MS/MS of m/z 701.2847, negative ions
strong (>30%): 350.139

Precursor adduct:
[2M-H]-
Elemental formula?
C21H21NO4
Formula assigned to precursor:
C42H41N2O8-
Main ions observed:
350.139 C21H20NO4-
Which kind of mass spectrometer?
Bruker timsTOF Pro 2
Which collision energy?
20 eV
Collision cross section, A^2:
254.1
